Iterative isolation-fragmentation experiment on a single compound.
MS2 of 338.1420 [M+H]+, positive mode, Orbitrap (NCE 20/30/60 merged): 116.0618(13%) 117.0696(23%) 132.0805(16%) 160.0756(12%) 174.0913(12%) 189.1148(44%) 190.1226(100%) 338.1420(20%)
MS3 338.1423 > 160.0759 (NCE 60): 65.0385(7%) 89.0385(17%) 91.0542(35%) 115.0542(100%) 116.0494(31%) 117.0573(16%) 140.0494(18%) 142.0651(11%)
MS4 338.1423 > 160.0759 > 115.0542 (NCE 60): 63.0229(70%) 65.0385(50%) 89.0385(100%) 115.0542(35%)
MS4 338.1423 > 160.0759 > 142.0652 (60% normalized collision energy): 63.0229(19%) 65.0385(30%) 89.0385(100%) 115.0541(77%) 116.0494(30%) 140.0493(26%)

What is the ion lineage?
C17H24NO4S+ -(C7H14O3S)-> C10H10NO+ -(CH3NO)-> C9H7+
C17H24NO4S+ -(C7H14O3S)-> C10H10NO+ -(H2O)-> C10H8N+
- Determine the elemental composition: C17H23NO4S
- Write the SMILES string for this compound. C1CC(S(=O)(=O)C(C)C(=O)N2CCc3ccccc3C2)CCO1
